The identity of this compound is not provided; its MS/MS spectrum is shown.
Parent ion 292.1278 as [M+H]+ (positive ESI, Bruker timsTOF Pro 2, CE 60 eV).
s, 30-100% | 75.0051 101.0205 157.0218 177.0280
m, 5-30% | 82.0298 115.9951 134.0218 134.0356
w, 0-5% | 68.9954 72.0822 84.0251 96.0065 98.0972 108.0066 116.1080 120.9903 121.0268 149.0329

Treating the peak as [M+H]+ leaves a neutral of 292.1278 - 1.0073 = 291.1205 Da.
Formula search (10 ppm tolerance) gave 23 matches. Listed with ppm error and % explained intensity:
C8H18N7O3P -1.2 ppm, 96%
C13H20F2NO2P +1.9 ppm, 94%
C12H16F3N3O2 +3.6 ppm, 100%
C10H13N9O2 +4.5 ppm, 91%
C12H16F3N3O2 (+3.6 ppm, RDBE 5) gives the best fit to the product ions.
MS2 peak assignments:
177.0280 C6H4F3N2O+, loss of C6H13NO
134.0218 C5H3F3N+, loss of C7H14N2O2
The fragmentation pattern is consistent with Cc1[nH]nc(C(F)(F)F)c1C(=O)N1CCCOC(C)C1, formula C12H16F3N3O2.
Record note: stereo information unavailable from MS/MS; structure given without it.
